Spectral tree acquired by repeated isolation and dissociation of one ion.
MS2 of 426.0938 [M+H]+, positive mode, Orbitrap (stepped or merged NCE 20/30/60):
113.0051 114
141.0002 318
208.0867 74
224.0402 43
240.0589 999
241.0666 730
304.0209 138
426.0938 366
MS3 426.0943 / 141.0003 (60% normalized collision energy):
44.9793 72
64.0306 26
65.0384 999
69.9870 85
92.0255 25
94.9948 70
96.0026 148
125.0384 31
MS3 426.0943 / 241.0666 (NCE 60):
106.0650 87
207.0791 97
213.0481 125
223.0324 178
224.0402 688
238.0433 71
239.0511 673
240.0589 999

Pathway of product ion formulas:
C21H20N3O3S2+, minus C15H15N3OS gives C6H5O2S+
1. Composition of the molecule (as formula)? C21H19N3O3S2
2. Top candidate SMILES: CCOc1ccccc1S(=O)(=O)Nc1cccc(-c2nc3cccnc3s2)c1C
